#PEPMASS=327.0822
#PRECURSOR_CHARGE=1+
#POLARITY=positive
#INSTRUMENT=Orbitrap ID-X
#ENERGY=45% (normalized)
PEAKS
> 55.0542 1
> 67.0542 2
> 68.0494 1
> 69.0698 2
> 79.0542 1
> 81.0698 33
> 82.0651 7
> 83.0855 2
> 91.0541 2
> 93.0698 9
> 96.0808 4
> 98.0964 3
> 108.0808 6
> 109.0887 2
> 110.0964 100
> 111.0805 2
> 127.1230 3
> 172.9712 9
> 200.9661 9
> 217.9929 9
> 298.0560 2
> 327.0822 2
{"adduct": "[M+H]+", "formula": "C13H19BrN4O", "smiles": "Cn1ncc(Br)c1CC(=O)NC12CCCC1NCC2"}
